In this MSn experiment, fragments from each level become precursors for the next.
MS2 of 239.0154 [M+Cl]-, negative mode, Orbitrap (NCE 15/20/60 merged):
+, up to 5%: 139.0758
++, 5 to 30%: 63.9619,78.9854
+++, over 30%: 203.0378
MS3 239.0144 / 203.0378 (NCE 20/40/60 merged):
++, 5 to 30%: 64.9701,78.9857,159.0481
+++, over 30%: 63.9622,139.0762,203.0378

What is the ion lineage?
C8H12ClO4S-, minus ClH gives C8H11O4S-
{"formula": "C8H12O4S", "smiles": "O=C(O)C12CCC(C1)S(=O)(=O)CC2"}
